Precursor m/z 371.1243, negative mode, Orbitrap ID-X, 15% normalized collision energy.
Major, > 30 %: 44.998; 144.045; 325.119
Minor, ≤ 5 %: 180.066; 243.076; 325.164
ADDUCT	[M+HCOO]-
FORMULA	C18H18N2O4
SMILES	CC(O)(CNC(=O)c1cc(-c2ccccc2)on1)Cc1ccco1
